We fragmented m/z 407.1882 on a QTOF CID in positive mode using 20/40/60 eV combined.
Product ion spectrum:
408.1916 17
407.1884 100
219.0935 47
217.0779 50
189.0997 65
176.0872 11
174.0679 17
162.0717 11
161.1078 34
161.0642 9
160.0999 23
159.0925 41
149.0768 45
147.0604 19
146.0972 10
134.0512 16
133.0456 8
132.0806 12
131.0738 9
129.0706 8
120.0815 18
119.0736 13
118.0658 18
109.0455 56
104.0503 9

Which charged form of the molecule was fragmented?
[M+H]+
Which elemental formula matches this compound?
C23H23FN4O2
Chemical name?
1-{3-[1-(5-fluoro-2-methylphenyl)cyclopropyl]-1,2,4-oxadiazole-5-carbonyl}-4-phenylpiperazine
Deduced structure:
Cc1ccc(F)cc1C1(c2noc(C(=O)N3CCN(c4ccccc4)CC3)n2)CC1
